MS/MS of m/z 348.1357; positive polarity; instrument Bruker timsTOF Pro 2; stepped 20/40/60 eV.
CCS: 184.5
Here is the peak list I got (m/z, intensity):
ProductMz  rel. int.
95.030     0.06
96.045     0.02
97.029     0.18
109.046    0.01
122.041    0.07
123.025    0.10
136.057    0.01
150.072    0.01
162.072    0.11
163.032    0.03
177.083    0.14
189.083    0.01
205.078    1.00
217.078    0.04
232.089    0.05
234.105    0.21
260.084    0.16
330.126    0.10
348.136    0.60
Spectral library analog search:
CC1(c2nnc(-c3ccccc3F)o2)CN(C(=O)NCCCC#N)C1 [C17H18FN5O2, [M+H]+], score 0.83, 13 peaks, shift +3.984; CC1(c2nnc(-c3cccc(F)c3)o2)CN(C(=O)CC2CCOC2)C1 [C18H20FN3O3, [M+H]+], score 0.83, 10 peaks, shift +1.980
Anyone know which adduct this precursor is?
[M+H]+
Elemental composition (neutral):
C17H18FN3O4
Common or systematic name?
3-{3-[5-(3-fluorophenyl)-1,3,4-oxadiazol-2-yl]-3-methylazetidine-1-carbonyl}oxolan-3-ol
SMILES:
CC1(c2nnc(-c3cccc(F)c3)o2)CN(C(=O)C2(O)CCOC2)C1
